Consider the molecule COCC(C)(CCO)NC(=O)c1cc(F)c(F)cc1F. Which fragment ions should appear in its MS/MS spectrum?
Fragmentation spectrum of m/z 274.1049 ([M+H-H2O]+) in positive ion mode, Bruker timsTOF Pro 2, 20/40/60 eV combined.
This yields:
Large (>30%): [159.0057, 274.1059]
Medium (5-30%): [65.0383, 85.0656, 131.0107, 214.0480, 246.0763]
Small (<5%): [67.0542, 81.0130, 99.0830, 160.0137]
